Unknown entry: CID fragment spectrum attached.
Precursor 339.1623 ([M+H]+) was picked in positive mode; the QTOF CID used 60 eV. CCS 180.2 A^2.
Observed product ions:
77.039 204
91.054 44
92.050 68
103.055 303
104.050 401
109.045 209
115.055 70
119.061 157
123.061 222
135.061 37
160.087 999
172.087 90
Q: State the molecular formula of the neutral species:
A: C19H19FN4O
Q: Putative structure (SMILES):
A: c1cc(F)ccc1CCNC(=O)Cn1nc(C)nc1-c1ccccc1
